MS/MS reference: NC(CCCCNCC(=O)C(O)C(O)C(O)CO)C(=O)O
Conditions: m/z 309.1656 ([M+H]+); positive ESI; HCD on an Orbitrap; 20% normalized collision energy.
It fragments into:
strong (>30%): 273.1452 [C12H21N2O5+] 225.1238 [C11H17N2O3+] 128.0706 [C6H10NO2+]
medium (5-30%): 309.1664 [C12H25N2O7+] 130.0863 [C6H12NO2+] 84.0808 [C5H10N+]
